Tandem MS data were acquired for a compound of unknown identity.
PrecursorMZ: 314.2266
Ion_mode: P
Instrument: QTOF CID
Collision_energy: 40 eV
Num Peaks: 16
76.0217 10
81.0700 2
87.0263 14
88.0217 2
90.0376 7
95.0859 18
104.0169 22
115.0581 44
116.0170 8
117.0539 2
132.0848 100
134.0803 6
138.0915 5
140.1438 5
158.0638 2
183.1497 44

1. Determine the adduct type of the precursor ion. [M+H]+
2. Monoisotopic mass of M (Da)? 313.2188
3. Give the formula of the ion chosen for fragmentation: C16H32N3OS+
4. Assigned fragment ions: 183.1497 C10H19N2O+, 132.0848 C6H14NS+, 115.0581 C6H11S+
5. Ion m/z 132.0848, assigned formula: C6H14NS+
6. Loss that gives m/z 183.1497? C6H13NS
7. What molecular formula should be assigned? C16H31N3OS
8. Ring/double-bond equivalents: 3
9. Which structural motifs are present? tertiary amine, urea, thioether
10. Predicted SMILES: CC1CCSCCN1C(=O)NC1CCC(CN(C)C)CC1
